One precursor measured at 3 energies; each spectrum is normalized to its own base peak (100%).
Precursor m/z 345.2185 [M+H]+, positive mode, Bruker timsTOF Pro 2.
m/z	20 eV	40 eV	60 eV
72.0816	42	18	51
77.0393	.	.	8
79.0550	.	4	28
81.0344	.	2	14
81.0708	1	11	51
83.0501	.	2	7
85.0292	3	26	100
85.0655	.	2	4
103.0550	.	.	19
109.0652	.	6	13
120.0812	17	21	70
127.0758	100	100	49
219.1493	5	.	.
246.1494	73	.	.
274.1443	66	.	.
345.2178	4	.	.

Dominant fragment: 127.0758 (C7H11O2+) at low energy, 85.0292 (C4H5O2+) at high energy.
Write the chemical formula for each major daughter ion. 274.1443 C16H20NO3+, 246.1494 C15H20NO2+, 127.0758 C7H11O2+, 120.0812 C8H10N+, 109.0652 C7H9O+, 103.0550 C8H7+, 85.0292 C4H5O2+, 81.0708 C6H9+. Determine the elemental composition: C20H28N2O3. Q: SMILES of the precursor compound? O=C(CCC1CCCO1)NC(Cc1ccccc1)C(=O)N1CCCC1.
